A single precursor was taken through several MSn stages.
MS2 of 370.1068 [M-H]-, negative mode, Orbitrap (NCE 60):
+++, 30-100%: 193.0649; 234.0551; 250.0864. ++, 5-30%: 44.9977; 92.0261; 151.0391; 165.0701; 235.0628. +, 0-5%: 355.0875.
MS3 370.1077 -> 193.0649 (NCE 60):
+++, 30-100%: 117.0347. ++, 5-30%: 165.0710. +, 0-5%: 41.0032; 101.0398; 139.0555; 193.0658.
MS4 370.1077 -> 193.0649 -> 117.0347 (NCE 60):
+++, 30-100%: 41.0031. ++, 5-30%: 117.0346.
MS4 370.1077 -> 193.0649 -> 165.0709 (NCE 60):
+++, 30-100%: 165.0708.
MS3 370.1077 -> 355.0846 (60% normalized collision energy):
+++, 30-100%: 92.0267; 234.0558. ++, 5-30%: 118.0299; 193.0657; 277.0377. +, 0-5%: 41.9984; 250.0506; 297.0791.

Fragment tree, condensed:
C23H16NO4- -(C9H7NO3)-> C14H9O- -(C6H4)-> C8H5O-
C23H16NO4- -(C9H7NO3)-> C14H9O- -(CO)-> C13H9-
C23H16NO4- -(CH3)-> C22H13NO4-
FORMULA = C23H17NO4
SMILES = COc1cccc(C(=O)Nc2oc3ccccc3c(=O)c2-c2ccccc2)c1
NAME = 3-methoxy-N-(4-oxo-3-phenyl-4H-chromen-2-yl)benzamide
